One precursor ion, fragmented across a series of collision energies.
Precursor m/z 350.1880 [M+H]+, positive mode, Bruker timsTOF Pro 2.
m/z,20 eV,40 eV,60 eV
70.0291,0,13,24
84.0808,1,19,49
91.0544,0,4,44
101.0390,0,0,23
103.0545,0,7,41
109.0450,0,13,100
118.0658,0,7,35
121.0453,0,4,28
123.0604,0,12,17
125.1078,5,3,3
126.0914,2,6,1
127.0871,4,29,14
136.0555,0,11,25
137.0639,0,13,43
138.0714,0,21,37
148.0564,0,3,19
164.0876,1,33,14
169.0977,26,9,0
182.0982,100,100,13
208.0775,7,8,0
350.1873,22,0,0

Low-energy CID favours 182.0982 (C10H13FNO+), whereas high-energy CID favours 109.0450 (C7H6F+).
- Peak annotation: 182.0982 C10H13FNO+, 164.0876 C10H11FN+, 148.0564 C9H7FN+, 138.0714 C8H9FN+, 137.0639 C8H8FN+, 136.0555 C8H7FN+, 127.0871 C6H11N2O+, 123.0604 C8H8F+
- Formula: C18H24FN3O3
- 2D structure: CC(=O)N1CCC(NC(=O)N2CCOC(c3ccccc3F)C2)CC1
- Identify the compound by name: N-(1-acetylpiperidin-4-yl)-2-(2-fluorophenyl)morpholine-4-carboxamide
